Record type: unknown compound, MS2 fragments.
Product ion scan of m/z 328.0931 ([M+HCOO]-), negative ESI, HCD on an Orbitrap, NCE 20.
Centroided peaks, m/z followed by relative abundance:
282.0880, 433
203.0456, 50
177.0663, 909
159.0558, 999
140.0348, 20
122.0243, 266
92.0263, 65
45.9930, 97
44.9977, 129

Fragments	282.0880 C15H12N3O3-, 177.0663 C9H9N2O2-, 159.0558 C9H7N2O-, 122.0243 C6H4NO2-, 45.9930 NO2-
Neutral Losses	CH2O2 (formic acid from the adduct) to 282.0880
Formula	C15H13N3O3
Rdbe	11
Smiles	CN1C(=O)c2ccccc2NC1c1ccc([N+](=O)[O-])cc1
